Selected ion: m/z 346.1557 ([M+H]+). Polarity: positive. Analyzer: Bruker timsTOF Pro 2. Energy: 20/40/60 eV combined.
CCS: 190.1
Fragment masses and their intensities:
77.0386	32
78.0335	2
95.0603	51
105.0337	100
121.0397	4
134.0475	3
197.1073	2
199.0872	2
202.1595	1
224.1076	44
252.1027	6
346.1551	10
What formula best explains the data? C21H19N3O2. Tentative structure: O=C(NC(Cc1ccccc1)C(=O)Nc1cccnc1)c1ccccc1.
